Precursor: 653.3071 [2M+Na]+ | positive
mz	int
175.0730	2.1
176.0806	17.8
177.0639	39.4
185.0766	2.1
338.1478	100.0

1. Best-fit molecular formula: C17H21N3O3
2. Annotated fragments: 338.1478 C17H21N3NaO3+; 176.0806 C7H11N3NaO+
3. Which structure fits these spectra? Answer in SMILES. Cc1cc(C)n(CC(=O)NC(c2ccccc2)C(C)C(=O)O)n1
4. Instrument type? Bruker timsTOF Pro 2
5. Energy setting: 60 eV
6. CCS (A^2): 248.4
